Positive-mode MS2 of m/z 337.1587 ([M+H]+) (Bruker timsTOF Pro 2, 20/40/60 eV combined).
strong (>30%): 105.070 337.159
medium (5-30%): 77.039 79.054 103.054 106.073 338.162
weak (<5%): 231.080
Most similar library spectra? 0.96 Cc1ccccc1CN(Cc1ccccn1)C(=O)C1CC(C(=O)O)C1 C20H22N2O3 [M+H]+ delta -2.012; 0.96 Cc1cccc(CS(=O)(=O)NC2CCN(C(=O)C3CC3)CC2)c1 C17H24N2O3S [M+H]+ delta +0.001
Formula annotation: C17H24N2O3S
Formula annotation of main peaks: 105.070 C8H9+; 103.054 C8H7+; 79.054 C6H7+; 77.039 C6H5+
Which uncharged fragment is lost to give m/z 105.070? C9H16N2O3S
Determine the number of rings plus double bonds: 7
SMILES: Cc1cccc(CN2CCN(C(=O)C3CCS(=O)(=O)C3)CC2)c1
